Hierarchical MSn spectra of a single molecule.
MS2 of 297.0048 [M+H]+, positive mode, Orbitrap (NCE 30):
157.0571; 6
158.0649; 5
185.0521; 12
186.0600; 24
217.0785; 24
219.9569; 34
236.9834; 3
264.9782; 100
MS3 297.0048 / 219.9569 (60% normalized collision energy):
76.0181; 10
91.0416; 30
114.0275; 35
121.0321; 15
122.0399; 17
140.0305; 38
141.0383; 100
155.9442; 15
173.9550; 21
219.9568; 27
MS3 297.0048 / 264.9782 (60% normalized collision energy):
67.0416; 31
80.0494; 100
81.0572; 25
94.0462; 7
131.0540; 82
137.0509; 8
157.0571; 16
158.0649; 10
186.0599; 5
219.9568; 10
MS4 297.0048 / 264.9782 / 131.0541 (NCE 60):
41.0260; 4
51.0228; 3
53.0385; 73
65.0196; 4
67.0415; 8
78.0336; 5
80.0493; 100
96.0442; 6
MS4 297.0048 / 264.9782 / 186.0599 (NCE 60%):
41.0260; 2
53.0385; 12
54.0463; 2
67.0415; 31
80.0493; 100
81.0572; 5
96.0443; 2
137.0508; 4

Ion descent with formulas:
C9H12BrF2N2O2+, minus C2H7NO2 gives C7H5BrF2N+
C9H12BrF2N2O2+, minus CH4O gives C8H8BrF2N2O+, minus Br gives C8H8F2N2O+
Q: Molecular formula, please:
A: C9H11BrF2N2O2
Q: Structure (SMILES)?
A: COC(=O)c1cc(Br)cn1CC(F)(F)CN
